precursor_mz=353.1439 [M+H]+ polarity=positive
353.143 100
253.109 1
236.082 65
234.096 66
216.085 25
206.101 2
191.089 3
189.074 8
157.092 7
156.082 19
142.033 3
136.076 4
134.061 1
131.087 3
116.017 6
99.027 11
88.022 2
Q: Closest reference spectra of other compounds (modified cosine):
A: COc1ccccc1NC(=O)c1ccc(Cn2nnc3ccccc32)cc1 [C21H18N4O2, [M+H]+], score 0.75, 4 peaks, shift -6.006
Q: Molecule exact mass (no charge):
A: 352.1358
Q: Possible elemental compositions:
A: C19H20N4OS (+2.4 ppm), C11H24N6O3S2 (+4.2 ppm), C12H23F3O8 (+6.0 ppm), C10H20N6O8 (+6.7 ppm), C17H30Cl2OS (-8.0 ppm); 77 CHNOPSFCl formulas within 10 ppm
Q: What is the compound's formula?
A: C19H20N4OS
Q: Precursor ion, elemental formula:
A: C19H21N4OS+
Q: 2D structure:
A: O=C(NC1CCSCC1)c1ccc(Cn2nnc3ccccc32)cc1
Q: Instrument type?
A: Bruker timsTOF Pro 2
Q: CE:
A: 20 eV
Q: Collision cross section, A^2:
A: 198.8
